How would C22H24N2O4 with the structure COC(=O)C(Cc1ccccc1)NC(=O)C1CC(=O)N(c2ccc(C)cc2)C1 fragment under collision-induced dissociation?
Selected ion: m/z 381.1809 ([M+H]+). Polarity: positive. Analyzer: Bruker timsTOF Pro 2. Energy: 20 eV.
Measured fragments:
120.081,918[C8H10N+] 180.103,67[C10H14NO2+] 202.087,220[C12H12NO2+] 230.082,186[C13H12NO3+] 262.108,533[C14H16NO4+] 321.161,493[C20H21N2O2+] 349.156,40[C21H21N2O3+] 381.181,999[C22H25N2O4+]
